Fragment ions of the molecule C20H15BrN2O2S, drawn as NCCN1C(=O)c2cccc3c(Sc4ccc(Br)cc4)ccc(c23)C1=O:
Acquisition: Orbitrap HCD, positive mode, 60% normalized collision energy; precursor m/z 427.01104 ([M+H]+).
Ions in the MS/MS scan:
Major (30-100%) at m/z 58.06507,259.04550,365.95889 [C18H9BrNOS+].
Moderate (5-30%) at m/z 180.00264,186.92131 [C6H4BrS+],222.05543 [C14H8NO2+],234.05019 [C16H10S+],355.97455 [C17H11BrNOS+].
